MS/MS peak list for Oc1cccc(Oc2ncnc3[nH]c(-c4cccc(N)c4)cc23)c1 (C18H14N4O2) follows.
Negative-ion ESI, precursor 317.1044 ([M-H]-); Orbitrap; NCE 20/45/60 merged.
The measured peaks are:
         m/z    INTENSITY          Ion
    317.1032          100  C18H13N4O2-
    274.0976            2   C17H12N3O-
    225.0774           40    C12H9N4O-
    224.0698            5
    197.0826            3     C11H9N4-
    182.0717           42     C11H8N3-
